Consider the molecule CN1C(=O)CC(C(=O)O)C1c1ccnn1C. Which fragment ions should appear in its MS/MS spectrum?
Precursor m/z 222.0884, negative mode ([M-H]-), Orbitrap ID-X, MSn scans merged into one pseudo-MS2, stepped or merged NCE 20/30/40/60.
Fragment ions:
ions <- data.frame(peak_mz = c(121.0767, 106.0534, 222.0879, 119.0612, 80.0378, 105.0456, 81.0455, 93.0456),
  height = c(100, 55, 53, 19, 15, 6, 4, 3))
